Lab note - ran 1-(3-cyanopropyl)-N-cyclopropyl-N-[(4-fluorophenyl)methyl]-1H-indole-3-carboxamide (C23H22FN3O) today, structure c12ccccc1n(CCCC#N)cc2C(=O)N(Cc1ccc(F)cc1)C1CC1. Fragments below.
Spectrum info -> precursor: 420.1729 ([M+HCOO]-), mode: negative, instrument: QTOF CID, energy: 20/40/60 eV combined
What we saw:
74.088 4
178.103 19
189.124 4
193.041 23
205.040 100 C13H5N2O-
215.012 4
307.125 80 C19H16FN2O-
Collision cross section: 203.4
